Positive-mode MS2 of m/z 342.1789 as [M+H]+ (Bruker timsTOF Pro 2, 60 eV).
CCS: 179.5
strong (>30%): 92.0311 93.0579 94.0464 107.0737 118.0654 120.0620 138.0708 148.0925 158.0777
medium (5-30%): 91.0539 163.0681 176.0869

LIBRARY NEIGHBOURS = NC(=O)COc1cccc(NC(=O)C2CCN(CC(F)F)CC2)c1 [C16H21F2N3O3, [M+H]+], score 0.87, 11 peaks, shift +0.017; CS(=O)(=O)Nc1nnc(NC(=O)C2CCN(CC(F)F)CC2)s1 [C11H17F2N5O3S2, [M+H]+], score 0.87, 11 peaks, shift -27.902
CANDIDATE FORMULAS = C17H22F3N3O (+0.4 ppm), C14H23F4N3O2 (-3.0 ppm), C14H24ClN7O (-4.3 ppm), C16H27ClF3NO (-5.0 ppm), C12H29ClN5O2P (-9.1 ppm); 40 CHNOPSFCl formulas within 10 ppm
FORMULA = C17H22F3N3O
FRAGMENTS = 163.0681 C6H9F2N2O+, 158.0777 C8H10F2N+, 148.0925 C7H12F2N+, 138.0708 C8H9FN+, 120.0620 C5H8F2N+, 118.0654 C8H8N+, 94.0464 C3H6F2N+, 92.0311 C3H4F2N+
SMILES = FC(F)CN1CCC(C(=O)Nc2ccc(F)cc2NC2CC2)CC1
